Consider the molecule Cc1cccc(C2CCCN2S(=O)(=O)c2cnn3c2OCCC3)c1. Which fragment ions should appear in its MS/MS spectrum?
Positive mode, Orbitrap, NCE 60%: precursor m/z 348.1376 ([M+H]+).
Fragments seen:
strong (>30%): 187.0172 [C6H7N2O3S+] 158.9859 [C4H3N2O3S+] 145.1012 [C11H13+] 139.0502 130.0777 [C10H10+] 117.0698 [C9H9+] 105.0698 [C8H9+] 91.0541 [C7H7+] 56.0131
medium (5-30%): 160.1121 [C11H14N+] 143.0856 [C11H11+] 130.0499 129.0699 [C10H9+] 128.0620 [C10H8+] 123.0552 [C6H7N2O+] 115.0543 [C9H7+] 97.0396 [C4H5N2O+] 95.0240 [C4H3N2O+] 84.0443 53.0022
